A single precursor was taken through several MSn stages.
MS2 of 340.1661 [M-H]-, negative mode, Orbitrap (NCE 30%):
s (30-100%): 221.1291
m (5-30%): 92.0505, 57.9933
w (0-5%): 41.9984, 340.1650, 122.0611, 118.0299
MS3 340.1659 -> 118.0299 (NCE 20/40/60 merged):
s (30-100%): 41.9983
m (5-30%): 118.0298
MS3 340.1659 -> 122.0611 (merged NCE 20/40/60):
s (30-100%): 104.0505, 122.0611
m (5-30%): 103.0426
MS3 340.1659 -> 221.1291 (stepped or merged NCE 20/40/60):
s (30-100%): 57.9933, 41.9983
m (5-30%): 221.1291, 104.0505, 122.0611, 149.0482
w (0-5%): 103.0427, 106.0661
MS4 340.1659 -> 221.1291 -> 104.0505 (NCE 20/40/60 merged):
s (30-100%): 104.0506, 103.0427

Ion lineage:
C19H22N3O3- -(C12H18N2O2)-> C7H4NO-
C19H22N3O3- -(C12H14N2O2)-> C7H8NO-
C19H22N3O3- -(C7H5NO)-> C12H17N2O2- -(C5H11NO2)-> C7H6N-
{"formula": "C19H23N3O3", "class": "Benzene and substituted derivatives / N-phenylureas", "smiles": "CCCCN(Cc1ccc(C(=O)NO)cc1)C(=O)Nc1ccccc1", "name": "Nexturastat A"}
